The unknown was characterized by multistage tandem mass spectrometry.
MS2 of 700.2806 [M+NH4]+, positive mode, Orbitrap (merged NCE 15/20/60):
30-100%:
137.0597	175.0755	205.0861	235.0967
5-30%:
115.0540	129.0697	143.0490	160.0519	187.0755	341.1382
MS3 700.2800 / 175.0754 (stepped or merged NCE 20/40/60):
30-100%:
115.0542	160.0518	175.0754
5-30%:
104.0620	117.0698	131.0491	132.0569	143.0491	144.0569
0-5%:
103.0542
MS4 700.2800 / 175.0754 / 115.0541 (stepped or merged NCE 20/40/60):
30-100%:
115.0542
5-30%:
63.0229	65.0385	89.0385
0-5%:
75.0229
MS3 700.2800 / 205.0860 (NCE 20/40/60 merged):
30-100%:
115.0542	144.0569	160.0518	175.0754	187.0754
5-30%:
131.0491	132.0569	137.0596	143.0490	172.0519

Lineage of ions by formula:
C32H46NO16+, minus C21H35NO14 gives C11H11O2+, minus C2H4O2 gives C9H7+
C32H46NO16+, minus C20H33NO13 gives C12H13O3+
Best-fit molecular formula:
C32H42O16
Compound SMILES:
COc1cc(C2OCC3C(c4ccc(OC5OC(CO)C(O)C(O)C5O)c(OC)c4)OCC23)ccc1OC1OC(CO)C(O)C(O)C1O
What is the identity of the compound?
Pinoresinol diglucoside
From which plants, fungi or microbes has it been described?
Eucommia ulmoides, Sedum sarmentosum, Eleutherococcus senticosus
